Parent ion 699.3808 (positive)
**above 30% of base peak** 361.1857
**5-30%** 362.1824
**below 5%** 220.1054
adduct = [2M+Na]+
formula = C16H26N4O4
precursor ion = C32H52N8NaO8+
smiles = COC1(CNC(=O)NC(c2nc(C)no2)C2CCOCC2)CCC1
instrument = Bruker timsTOF Pro 2
collision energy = 60 eV
ccs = 271.2
